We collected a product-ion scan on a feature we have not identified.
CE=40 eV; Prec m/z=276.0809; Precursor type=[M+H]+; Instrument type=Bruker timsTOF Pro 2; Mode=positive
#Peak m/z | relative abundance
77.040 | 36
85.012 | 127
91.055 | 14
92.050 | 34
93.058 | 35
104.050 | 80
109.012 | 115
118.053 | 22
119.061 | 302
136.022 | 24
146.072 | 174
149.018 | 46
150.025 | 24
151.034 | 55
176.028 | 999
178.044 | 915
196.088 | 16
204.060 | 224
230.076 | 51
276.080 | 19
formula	C13H13N3O2S
smiles	CC1CC(Sc2ncn(-c3ccccc3)n2)C(=O)O1
name	5-methyl-3-[(1-phenyl-1H-1,2,4-triazol-3-yl)sulfanyl]oxolan-2-one
